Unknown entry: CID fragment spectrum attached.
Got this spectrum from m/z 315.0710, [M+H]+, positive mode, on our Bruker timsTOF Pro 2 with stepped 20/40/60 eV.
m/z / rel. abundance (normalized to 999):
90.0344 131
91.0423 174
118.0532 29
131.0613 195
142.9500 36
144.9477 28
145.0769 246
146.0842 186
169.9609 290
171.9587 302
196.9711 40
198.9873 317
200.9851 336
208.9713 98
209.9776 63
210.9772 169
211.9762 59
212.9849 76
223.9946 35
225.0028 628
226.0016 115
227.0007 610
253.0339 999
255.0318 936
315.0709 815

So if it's [M+H]+, the molecule itself is 315.0710 - 1.0073 = 314.0637 Da.
Allowing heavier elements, C13H19BrN2O2 fits at +2.3 ppm (RDBE 5).
Proposed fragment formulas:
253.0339 C11H14BrN2+, loss of C2H6O2
225.0028 C9H10BrN2+, loss of C4H10O2
198.9873 C7H8BrN2+, loss of C6H12O2
169.9609 C6H5BrN+, loss of C7H15NO2
146.0842 C9H10N2+, loss of C4H10BrO2
145.0769 C9H9N2+, loss of C4H11BrO2
131.0613 C8H7N2+, loss of C5H13BrO2
91.0423 C6H5N+, loss of C7H15BrNO2
90.0344 C6H4N+, loss of C7H16BrNO2
Substructure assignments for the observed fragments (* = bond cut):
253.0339 *C1CCCN(c2ncc(Br)cc2C)C1
169.9609 *c1ncc(Br)cc1C
91.0423 *c1cnc(*)c(C)c1
90.0344 *c1cnc(*)c(C)c1
The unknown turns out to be 2-{[1-(5-bromo-3-methylpyridin-2-yl)piperidin-3-yl]oxy}ethan-1-ol; its formula is C13H19BrN2O2 and its SMILES is Cc1cc(Br)cnc1N1CCCC(OCCO)C1.
